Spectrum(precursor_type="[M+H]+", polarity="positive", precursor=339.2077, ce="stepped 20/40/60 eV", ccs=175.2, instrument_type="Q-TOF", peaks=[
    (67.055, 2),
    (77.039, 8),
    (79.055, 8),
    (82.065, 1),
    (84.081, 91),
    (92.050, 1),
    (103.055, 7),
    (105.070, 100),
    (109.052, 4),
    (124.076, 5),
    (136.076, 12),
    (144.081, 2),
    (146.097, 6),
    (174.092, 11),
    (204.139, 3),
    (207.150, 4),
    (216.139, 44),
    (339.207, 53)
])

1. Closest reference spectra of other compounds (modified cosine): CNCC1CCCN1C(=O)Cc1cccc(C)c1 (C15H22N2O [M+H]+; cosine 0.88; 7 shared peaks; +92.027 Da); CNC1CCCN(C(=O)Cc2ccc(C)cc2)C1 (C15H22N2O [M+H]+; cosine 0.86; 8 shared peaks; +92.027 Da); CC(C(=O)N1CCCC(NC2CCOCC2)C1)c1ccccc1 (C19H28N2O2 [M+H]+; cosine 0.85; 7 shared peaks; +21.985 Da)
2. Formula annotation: C21H26N2O2
3. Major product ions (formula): 216.139 C14H18NO+; 174.092 C11H12NO+; 136.076 C8H10NO+; 105.070 C8H9+; 84.081 C5H10N+
4. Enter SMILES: C(=O)(C(C)c1ccccc1)N1CCC(Nc2ccccc2OC)CC1
